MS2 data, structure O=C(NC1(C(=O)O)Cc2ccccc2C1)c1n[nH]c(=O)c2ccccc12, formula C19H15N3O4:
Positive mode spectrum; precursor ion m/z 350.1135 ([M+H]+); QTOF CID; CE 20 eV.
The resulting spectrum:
abundant (above 30% of base peak):
304.1080 [C18H14N3O2+]
less abundant (5-30%):
132.0808 [C9H10N+],173.0356 [C9H5N2O2+],174.1021,350.1158 [C19H16N3O4+]
Ion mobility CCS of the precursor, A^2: 181.3
